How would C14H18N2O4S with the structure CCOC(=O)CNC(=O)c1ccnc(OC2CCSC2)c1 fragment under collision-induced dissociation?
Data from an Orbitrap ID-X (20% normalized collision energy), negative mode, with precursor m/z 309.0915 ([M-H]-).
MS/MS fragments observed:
strong (>30%): 263.0496 [C12H11N2O3S-] 309.0910 [C14H17N2O4S-]
medium (5-30%): 177.0307 [C8H5N2O3-] 183.0816
weak (<5%): 98.9962 [C3HNO3-] 219.0604 [C11H11N2OS-] 281.0605 [C12H13N2O4S-]
